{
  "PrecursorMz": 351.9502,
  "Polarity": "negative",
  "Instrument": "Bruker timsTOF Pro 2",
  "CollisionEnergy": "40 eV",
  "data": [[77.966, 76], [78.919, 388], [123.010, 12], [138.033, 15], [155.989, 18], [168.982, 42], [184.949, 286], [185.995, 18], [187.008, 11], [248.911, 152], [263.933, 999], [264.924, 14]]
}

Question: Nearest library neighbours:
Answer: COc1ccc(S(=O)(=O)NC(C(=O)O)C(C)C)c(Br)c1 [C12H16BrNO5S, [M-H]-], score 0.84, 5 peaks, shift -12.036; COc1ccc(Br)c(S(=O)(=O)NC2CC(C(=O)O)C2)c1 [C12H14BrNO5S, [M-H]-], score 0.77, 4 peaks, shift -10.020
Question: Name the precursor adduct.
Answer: [M-H]-
Question: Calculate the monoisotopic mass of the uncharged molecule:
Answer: 352.9569
Question: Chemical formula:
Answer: C10H12BrNO6S
Question: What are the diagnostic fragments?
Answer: 78.919 = bromide
Question: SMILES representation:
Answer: COc1ccc(S(=O)(=O)NCC(O)C(=O)O)c(Br)c1
Question: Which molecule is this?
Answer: (2S)-3-(2-bromo-4-methoxybenzenesulfonamido)-2-hydroxypropanoic acid
